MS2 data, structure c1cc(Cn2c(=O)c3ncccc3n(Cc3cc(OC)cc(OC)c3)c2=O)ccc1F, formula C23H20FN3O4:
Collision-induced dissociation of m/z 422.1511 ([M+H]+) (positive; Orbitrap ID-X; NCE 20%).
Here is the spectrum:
m/z 422.1509:999, 259.1129:675, 164.0453:156, 151.0753:87, 109.0446:148.
